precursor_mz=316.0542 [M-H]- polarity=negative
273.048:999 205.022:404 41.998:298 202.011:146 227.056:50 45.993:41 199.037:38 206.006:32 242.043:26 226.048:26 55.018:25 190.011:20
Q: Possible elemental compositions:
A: C15H9F2N3O3 (+0.9 ppm), C9H15Cl2F2N5O (-2.2 ppm), C12H10F3N3O4 (-2.7 ppm), C8H16ClN3O8 (-3.5 ppm), C12H16ClF4NS (-4.2 ppm); 35 CHNOPSFCl formulas within 5 ppm
Q: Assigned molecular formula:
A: C12H10F3N3O4
Q: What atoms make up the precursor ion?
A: C12H9F3N3O4-
Q: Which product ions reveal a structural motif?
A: 41.998 = cyanate
Q: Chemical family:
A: Organoheterocyclic compounds > Azolidines > Imidazolidines
Q: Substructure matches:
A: imide; nitro; urea; benzene ring; trifluoromethyl
Q: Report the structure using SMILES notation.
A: CC1(C)NC(=O)N(c2ccc([N+](=O)[O-])c(C(F)(F)F)c2)C1=O
Q: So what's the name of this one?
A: nilutamide
Q: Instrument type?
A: Orbitrap ID-X
Q: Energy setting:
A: 45% (normalized)
